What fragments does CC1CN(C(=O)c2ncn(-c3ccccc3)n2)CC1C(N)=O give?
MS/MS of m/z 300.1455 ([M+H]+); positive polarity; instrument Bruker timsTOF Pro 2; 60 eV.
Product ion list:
strong (>30%): 77.0394 117.0455 172.0514
medium (5-30%): 90.0345 92.0499 144.0559
weak (<5%): 89.0391 104.0505 145.0408 190.0615
